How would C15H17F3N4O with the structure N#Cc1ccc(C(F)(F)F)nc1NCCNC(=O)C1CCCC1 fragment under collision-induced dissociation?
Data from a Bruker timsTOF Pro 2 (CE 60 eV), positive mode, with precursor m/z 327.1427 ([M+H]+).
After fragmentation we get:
#mass	Rel. Int.
69.070	100
144.056	39
174.046	37
194.053	36
214.059	28
153.026	15
167.042	13
140.107	13
173.032	12
146.021	9
117.045	8
168.038	8
